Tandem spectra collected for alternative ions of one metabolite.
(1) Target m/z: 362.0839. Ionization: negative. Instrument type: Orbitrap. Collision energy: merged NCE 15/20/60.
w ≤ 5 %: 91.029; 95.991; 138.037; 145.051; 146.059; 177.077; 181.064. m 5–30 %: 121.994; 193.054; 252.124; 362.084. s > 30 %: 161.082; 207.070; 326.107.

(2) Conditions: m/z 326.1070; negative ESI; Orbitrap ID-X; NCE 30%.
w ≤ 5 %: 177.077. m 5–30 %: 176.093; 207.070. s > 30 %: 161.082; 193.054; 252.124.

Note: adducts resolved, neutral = 327.1145 from 362.0839 as [M+Cl]-; 327.1143 from 326.1070 as [M-H]-.
1. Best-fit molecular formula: C16H17N5OS
2. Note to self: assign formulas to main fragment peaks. from the [M+Cl]- precursor, 326.107 C16H16N5OS-, 161.082 C8H9N4-, 146.059 C7H6N4-
3. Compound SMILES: n1nc2ccc(SCC(=O)Nc3ccccc3)nn2c1C(C)C
